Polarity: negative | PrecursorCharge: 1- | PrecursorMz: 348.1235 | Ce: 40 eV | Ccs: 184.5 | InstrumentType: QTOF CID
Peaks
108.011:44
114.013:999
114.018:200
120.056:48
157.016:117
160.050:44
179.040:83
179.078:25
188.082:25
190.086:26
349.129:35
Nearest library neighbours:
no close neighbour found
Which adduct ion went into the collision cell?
[M-H]-
Formulas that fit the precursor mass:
C13H23N3O6S (+0.1 ppm), C8H22Cl2FN9O (-0.2 ppm), C16H20ClN5O2 (+0.6 ppm), C10H20F4N5O2P (+4.9 ppm); 70 CHNOPSFCl formulas within 10 ppm
Which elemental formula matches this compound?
C16H20ClN5O2
In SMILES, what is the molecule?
C1(c2nccn2C)C(NC(=O)c2cc(Cl)cn2C)CCC(=O)N1C
